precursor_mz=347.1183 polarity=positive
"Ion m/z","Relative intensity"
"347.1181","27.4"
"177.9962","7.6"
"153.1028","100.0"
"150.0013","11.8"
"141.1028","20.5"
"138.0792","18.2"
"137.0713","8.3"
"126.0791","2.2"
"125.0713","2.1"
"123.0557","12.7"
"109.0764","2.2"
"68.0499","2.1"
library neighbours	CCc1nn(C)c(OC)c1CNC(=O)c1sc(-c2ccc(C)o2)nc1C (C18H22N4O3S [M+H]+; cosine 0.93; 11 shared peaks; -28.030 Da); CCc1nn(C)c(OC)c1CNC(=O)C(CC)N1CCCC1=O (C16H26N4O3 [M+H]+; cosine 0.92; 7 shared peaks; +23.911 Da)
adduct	[M+H]+
candidate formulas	C16H18N4O3S (+3.1 ppm), C14H20F5O2P (-3.1 ppm), C13H22N4O3S2 (-6.7 ppm), C16H15FN4O4 (+9.5 ppm); 89 CHNOPSFCl formulas within 10 ppm
formula	C16H18N4O3S
fragments	177.9962 C8H4NO2S+; 153.1028 C8H13N2O+; 150.0013 C7H4NOS+; 141.1028 C7H13N2O+; 138.0792 C7H10N2O+; 137.0713 C7H9N2O+; 123.0557 C6H7N2O+
smiles	CCc1nn(C)c(OC)c1CNC(=O)c1cnc(-c2ccco2)s1
name	N-[(3-ethyl-5-methoxy-1-methyl-1H-pyrazol-4-yl)methyl]-2-(furan-2-yl)-1,3-thiazole-5-carboxamide
instrument	Bruker timsTOF Pro 2
collision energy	stepped 20/40/60 eV
ccs	186.3
